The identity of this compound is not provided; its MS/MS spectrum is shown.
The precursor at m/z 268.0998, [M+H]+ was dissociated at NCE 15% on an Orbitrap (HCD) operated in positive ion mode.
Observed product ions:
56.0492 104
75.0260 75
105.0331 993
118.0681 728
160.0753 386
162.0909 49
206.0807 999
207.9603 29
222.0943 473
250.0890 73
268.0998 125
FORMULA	C13H17NO3S
SMILES	CCSCCC(NC(=O)c1ccccc1)C(=O)O
